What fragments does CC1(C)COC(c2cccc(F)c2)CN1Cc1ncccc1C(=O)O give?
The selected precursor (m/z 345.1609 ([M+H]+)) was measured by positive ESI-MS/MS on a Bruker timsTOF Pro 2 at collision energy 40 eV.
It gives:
strong (>30%): 273.1041 [C15H14FN2O2+] 255.0933 [C15H12FN2O+] 152.0585 [C7H8N2O2+] 137.0640 [C8H8FN+] 136.0398 [C7H6NO2+]
medium (5-30%): 150.0720 [C9H9FN+] 109.0452 [C7H6F+] 108.0449 [C6H6NO+]
